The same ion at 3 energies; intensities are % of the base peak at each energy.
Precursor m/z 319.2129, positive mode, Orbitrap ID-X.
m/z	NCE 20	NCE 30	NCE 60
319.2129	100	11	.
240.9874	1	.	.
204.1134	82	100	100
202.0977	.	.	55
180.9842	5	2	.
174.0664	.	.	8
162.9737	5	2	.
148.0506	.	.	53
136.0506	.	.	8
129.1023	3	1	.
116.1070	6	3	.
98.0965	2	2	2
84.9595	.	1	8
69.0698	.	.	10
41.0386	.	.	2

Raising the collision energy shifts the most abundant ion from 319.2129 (C17H27N4O2+) to 204.1134 (C11H14N3O+).
ADDUCT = [M+H]+
FRAGMENTS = 204.1134 C11H14N3O+; 202.0977 C11H12N3O+; 148.0506 C7H6N3O+
FORMULA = C17H26N4O2
SMILES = CCC1(O)CCN(C(=O)Nc2ccc(N3CCCCC3)nc2)C1
NAME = 3-ethyl-3-hydroxy-N-[6-(piperidin-1-yl)pyridin-3-yl]pyrrolidine-1-carboxamide
